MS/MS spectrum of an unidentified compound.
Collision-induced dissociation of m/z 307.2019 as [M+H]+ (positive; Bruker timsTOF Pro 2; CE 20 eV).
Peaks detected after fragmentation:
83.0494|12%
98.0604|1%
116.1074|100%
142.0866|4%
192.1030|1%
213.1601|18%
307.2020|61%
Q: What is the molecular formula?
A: C17H26N2O3
Q: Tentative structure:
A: CC(NC(=O)N(C)CC1CCOC1)C(C)Oc1ccccc1
